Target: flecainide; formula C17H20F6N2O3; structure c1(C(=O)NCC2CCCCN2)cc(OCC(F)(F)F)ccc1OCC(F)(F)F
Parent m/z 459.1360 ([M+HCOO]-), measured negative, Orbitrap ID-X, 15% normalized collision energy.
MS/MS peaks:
# major
413.1286 [C17H19F6N2O3-]; 373.1163 [C17H17F4N2O3-]; 44.9979
# moderate
393.1226 [C17H18F5N2O3-]; 353.1099 [C15H15F6N2O-]; 290.1060; 270.0999
# minor
459.1335
